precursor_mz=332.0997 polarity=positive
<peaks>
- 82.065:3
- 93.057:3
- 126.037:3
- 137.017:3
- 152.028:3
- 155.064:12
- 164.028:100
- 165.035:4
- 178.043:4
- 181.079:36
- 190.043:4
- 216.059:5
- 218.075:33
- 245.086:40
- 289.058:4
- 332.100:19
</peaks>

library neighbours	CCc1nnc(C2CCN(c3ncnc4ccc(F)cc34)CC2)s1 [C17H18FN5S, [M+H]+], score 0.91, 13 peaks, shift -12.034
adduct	[M+H]+
neutral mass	331.0925
formula	C15H17N5S2
fragments	289.058 C13H13N4S2+, 218.075 C11H12N3S+, 216.059 C11H10N3S+, 181.079 C9H13N2S+, 178.043 C8H8N3S+, 165.035 C7H7N3S+, 164.028 C7H6N3S+, 155.064 C7H11N2S+
rdbe	10
groups	piperidine, thiophene, pyrimidine
smiles	CCc1nnc(C2CCN(c3ncnc4ccsc34)CC2)s1
instrument	Orbitrap ID-X
collision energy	NCE 60
